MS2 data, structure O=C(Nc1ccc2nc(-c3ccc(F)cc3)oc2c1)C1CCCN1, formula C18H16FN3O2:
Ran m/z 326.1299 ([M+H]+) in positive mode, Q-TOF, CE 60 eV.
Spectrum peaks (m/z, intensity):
70.0659	100 (C4H8N+)
80.0500	33 (C5H6N+)
108.0453	9
122.0412	5
184.0555	3 (C12H7FN+)
185.0624	4
201.0828	6 (C12H10FN2+)
229.0777	22 (C13H10FN2O+)
CCS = 185.8
